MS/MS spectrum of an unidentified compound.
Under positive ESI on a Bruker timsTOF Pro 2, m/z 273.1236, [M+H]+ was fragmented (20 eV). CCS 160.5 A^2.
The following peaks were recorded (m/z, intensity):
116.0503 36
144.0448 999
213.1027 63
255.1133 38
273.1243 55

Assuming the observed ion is [M+H]+, M is 273.1236 - 1.0073 = 272.1163 Da.
28 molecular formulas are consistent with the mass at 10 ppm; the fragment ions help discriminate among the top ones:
C7H18ClFN6O2 -0.2 ppm, 97%
C15H16N2O3 +0.8 ppm, 97%
C7H20N4O5S +3.2 ppm, 9%
C9H17N6O2P +4.6 ppm, 9%
C8H13FN8O2 +6.5 ppm, 94%
Candidate C15H16N2O3 preferred (+0.8 ppm, RDBE 9); candidates such as C7H18ClFN6O2 achieve the same coverage only with more heteroatom kinds.
Interpreting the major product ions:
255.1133 C15H15N2O2+, loss of water (H2O)
213.1027 C13H13N2O+, loss of acetic acid (C2H4O2)
144.0448 C9H6NO+, loss of C6H11NO2
116.0503 C8H6N+, loss of C7H11NO3
Cleavage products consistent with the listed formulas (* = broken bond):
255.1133 *C(=O)CC1CCCN1C(=O)c1cccc2cc[nH]c12
213.1027 *C1CCCN1C(=O)c1cccc2cc[nH]c12
144.0448 *C(=O)c1cccc2cc[nH]c12
116.0503 *c1cccc2cc[nH]c12
Formula C15H16N2O3 - structure O=C(O)CC1CCCN1C(=O)c1cccc2cc[nH]c12.
A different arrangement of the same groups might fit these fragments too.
